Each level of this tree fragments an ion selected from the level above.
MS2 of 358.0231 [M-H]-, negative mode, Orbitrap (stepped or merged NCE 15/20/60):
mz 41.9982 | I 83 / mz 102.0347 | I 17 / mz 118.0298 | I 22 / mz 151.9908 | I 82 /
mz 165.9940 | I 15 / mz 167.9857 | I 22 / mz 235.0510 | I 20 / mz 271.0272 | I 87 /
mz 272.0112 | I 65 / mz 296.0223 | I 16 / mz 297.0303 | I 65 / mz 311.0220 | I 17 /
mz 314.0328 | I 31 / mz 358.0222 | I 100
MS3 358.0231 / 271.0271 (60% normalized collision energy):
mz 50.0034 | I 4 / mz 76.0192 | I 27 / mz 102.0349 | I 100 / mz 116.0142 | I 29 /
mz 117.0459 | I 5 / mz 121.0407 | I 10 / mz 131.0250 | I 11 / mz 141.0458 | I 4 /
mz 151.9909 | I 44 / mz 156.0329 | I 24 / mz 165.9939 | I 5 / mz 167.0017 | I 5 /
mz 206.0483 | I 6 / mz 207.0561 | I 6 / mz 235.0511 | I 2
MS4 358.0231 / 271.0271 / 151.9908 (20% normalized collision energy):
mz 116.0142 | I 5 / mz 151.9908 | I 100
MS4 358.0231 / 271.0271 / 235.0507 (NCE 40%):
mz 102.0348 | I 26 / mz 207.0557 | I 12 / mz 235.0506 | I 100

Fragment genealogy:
C16H9ClN3O5-, minus C2HNO3 gives C14H8ClN2O2-, minus ClH gives C14H7N2O2-
FORMULA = C16H10ClN3O5
CLASS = Carboxylic acids and derivatives / Amino acids, peptides, and analogues
SMILES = c1cc(NC2=C(c3ccccc3[N+](=O)[O-])C(=O)NC2=O)cc(Cl)c1O
